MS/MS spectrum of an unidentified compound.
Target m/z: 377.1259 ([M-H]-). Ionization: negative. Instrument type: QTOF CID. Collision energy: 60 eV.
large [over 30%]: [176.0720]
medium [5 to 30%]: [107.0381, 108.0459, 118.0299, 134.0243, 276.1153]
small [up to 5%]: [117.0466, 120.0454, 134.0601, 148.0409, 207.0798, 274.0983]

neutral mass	378.1328
formula	C20H18N4O4
rdbe	14
smiles	c1nnc(-c2cccc(NC(=O)COc3ccc(N4CCCC4=O)cc3)c2)o1
